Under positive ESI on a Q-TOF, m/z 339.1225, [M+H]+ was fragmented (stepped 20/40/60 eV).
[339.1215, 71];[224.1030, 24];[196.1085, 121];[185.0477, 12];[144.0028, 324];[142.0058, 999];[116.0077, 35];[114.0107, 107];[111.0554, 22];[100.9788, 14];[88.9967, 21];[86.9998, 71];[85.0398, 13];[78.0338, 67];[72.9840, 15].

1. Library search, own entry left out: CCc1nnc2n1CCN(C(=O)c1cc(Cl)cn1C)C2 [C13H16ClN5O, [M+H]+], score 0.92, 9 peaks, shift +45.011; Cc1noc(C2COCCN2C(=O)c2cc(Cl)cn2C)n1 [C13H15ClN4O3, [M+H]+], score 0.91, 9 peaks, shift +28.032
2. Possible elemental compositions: C10H22ClF3N4OS (-0.8 ppm), C15H19ClN4O3 (+1.9 ppm), C13H21ClF2N4S (+2.6 ppm), C18H23FOS2 (-6.5 ppm), C15H24ClFO3S (+9.9 ppm); 79 CHNOPSFCl formulas within 10 ppm
3. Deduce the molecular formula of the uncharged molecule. C15H19ClN4O3
4. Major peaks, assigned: 196.1085 C9H14N3O2+; 142.0058 C6H5ClNO+; 114.0107 C5H5ClN+
5. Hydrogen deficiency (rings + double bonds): 8
6. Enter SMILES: CC(C)c1nnc(C2CN(C(=O)c3cc(Cl)cn3C)CCO2)o1
